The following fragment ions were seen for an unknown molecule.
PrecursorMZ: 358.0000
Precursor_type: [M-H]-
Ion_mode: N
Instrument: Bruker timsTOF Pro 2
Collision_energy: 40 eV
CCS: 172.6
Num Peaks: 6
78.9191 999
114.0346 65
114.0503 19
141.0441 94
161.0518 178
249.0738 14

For [M-H]- the neutral molecule weighs 358.0000 + 1.0073 = 359.0073.
Allowing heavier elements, C16H11BrFN3O fits at +0.9 ppm (RDBE 12).
Key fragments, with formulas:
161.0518 C9H6FN2-, loss of C7H4BrNO
141.0441 C9H5N2-, loss of C7H5BrFNO
78.9191 Br-, loss of C16H10FN3O; bromide
Everything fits O=C(Nc1ccccc1Br)c1ccc(-n2cccn2)c(F)c1, a C16H11BrFN3O molecule.
